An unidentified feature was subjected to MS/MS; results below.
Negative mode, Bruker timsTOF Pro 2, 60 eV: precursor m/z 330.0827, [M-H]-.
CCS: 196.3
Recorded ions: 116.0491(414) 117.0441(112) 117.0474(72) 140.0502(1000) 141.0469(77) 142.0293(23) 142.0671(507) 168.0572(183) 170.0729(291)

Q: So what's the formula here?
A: C15H14FN5OS
Q: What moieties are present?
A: urea, benzene ring, pyrazole, thiazole, aryl fluoride
Q: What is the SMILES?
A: O=C(NCc1nccs1)Nc1ccnn1Cc1ccccc1F
